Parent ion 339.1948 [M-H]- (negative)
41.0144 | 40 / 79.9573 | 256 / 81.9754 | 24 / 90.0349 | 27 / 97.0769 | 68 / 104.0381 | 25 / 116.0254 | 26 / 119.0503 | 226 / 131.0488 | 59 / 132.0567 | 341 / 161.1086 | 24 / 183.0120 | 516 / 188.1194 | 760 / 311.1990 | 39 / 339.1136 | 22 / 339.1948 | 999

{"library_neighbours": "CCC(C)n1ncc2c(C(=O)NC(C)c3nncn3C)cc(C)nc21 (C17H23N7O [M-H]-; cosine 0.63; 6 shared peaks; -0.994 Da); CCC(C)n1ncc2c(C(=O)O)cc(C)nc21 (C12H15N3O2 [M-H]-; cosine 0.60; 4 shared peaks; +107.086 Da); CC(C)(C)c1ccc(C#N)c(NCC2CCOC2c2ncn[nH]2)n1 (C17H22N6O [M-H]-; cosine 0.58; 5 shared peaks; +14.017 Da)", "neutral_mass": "340.2012", "candidate_formulas": "C18H24N6O (+2.7 ppm), C14H29FN2O6 (+3.3 ppm), C10H28N8O3S (+4.6 ppm); 16 CHNOPSFCl formulas within 5 ppm", "formula": "C18H24N6O", "precursor_ion": "C18H23N6O-", "smiles": "CCC(C)n1ncc2c(C(=O)Nc3c(C)nn(C)c3C)cc(C)nc21", "instrument": "Orbitrap ID-X, MSn scans merged into one pseudo-MS2", "collision_energy": "stepped or merged NCE 20/40/45/60"}
